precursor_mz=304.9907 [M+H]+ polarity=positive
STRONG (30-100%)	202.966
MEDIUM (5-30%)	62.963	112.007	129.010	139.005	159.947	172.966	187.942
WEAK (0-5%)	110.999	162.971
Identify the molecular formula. C11H10Cl2N2O2S. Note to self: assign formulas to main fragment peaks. 202.966 C8H5Cl2O2+, 159.947 C6H2Cl2O+, 112.007 C6H5Cl+. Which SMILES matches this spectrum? COc1c(Cl)cc(C(=O)NC2=NCCS2)cc1Cl. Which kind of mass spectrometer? Orbitrap ID-X. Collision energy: 60% (normalized).
